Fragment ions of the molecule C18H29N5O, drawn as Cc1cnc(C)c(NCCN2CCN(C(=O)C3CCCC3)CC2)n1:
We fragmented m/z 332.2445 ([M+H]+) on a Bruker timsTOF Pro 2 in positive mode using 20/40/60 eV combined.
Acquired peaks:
69.070=2 = C5H9+; 80.050=6 = C5H6N+; 107.061=14 = C6H7N2+; 113.108=4 = C6H13N2+; 150.103=100 = C8H12N3+; 209.165=3 = C12H21N2O+; 332.245=32 = C18H30N5O+.
